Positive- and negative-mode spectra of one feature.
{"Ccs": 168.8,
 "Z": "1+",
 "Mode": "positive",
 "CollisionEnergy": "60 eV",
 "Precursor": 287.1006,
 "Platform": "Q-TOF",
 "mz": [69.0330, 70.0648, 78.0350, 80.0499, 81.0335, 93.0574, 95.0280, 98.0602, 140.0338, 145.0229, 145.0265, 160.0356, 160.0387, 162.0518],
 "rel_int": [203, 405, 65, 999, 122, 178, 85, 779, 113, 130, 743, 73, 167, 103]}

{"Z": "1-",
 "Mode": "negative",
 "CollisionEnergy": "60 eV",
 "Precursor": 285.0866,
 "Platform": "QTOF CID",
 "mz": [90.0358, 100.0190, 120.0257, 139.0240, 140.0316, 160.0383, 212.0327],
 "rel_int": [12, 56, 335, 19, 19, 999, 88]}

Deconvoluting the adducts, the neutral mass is 286.0933 from 287.1006 as [M+H]+, 286.0939 from 285.0866 as [M-H]-.
formula	C13H13F3N2O2
fragments	from the [M-H]- precursor, 212.0327 C10H5F3NO-, 160.0383 C7H5F3N-, 120.0257 C7H3FN-, 100.0190 C7H2N-
smiles	O=C1CC(C(=O)Nc2cccc(C(F)(F)F)c2)CCN1
